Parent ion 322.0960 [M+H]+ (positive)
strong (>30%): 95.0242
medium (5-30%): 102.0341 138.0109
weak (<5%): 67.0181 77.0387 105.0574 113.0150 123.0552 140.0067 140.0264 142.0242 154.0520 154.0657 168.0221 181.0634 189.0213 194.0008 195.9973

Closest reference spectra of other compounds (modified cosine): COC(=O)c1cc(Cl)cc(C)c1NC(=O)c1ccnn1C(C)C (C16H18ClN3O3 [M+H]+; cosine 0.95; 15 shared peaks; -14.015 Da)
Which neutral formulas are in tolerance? C10H19ClF3N3OS (-0.7 ppm), C7H18Cl2FN7O2 (+1.3 ppm), C15H16ClN3O3 (+2.2 ppm); 68 CHNOPSFCl formulas within 10 ppm
Best-fit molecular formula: C15H16ClN3O3
Annotated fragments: 194.0008 C9H5ClNO2+, 138.0109 C7H5ClN+, 102.0341 C7H4N+, 95.0242 C4H3N2O+
What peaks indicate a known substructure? 77.0387 = phenyl
What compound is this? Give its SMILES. Clc1cc(C)c(NC(=O)c2ccnn2CC)c(C(=O)OC)c1
Which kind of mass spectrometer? Bruker timsTOF Pro 2
CE: 60 eV
CCS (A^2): 177.1
